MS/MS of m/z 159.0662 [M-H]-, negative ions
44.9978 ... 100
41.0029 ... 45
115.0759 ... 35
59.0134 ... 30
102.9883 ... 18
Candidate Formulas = C7H12O4 (-0.5 ppm)
Formula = C7H12O4
Precursor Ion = C7H11O4-
Fragments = 115.0759 C6H11O2-, 59.0134 C2H3O2-, 44.9978 CHO2-, 41.0029 C2HO-
Diagnostic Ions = 59.0134 = acetate or sugar cross-ring ion
Smiles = CC(C)(CC(=O)O)CC(=O)O
Name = 3,3-DIMETHYLGLUTARIC ACID
Instrument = Orbitrap ID-X
Collision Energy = NCE 60%
